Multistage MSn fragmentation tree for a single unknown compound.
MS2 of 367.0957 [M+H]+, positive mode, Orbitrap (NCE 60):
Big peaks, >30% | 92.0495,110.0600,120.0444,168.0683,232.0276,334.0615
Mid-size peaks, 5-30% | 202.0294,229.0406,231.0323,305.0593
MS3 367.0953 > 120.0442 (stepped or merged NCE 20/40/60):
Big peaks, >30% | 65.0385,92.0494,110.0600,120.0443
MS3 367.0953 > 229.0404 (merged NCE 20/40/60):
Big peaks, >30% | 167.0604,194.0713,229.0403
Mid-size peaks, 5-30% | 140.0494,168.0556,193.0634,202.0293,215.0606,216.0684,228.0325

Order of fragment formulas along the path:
C19H16ClN4O2+ -(C12H10ClN3O)-> C7H6NO+
1. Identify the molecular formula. C19H15ClN4O2
2. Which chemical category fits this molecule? Indoles and derivatives / Pyridoindoles
3. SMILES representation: COc1c(Cl)cc2c([nH]c3cnccc32)c1NC(=O)c1cccnc1C
